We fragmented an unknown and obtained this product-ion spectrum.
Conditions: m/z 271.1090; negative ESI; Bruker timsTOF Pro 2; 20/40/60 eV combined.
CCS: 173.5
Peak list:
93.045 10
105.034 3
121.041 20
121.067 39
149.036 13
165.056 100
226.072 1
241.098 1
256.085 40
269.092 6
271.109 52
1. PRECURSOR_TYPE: [M-H]-
2. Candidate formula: C15H16N2O3
3. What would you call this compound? N-[4-(hydroxymethyl)pyridin-3-yl]-2-methoxy-2-phenylacetamide
4. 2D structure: COC(C(=O)Nc1cnccc1CO)c1ccccc1
